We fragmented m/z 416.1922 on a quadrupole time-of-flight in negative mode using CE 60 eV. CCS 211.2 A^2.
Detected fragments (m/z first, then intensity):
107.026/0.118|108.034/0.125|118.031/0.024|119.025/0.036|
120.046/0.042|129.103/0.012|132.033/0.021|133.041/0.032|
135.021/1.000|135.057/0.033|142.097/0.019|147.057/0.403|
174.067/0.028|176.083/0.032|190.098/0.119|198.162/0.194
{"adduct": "[M-H]-", "neutral_mass": "417.1988", "precursor_ion": "C18H25F3N5O3-", "fragments": "198.162 C10H20N3O-; 190.098 C10H12N3O-; 176.083 C9H10N3O-; 147.057 C8H7N2O-; 133.041 C7H5N2O-; 119.025 C6H3N2O-", "formula": "C18H26F3N5O3", "rdbe": "7", "groups": "amide, tertiary amine, urea, pyridine, piperazine, trifluoromethyl", "smiles": "CCC(C)NC(=O)CN1CCN(C(=O)Nc2ccc(OCC(F)(F)F)nc2)CC1"}
